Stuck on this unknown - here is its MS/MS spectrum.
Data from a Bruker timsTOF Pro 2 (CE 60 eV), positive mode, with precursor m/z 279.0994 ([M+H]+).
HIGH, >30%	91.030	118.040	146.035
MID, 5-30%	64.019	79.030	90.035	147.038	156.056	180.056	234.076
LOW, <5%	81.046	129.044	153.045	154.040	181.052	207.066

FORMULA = C14H10N6O
GROUPS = amide; benzene ring; pyrazole; pyrimidine
SMILES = O=C(Nc1cccc2cn[nH]c12)c1cnn2cccnc12
NAME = N-(1H-indazol-7-yl)pyrazolo[1,5-a]pyrimidine-3-carboxamide
